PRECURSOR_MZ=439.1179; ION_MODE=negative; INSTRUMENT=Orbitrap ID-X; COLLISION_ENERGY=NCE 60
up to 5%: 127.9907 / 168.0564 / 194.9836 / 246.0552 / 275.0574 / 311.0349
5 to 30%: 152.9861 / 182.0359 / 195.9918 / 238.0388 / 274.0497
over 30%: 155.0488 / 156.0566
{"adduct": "[M-H]-", "formula": "C22H21ClN4O4", "precursor_ion": "C22H20ClN4O4-", "smiles": "CC(C)Oc1ncc(-c2nc(-c3cccc4c3ccn4CCCC(=O)O)no2)cc1Cl"}
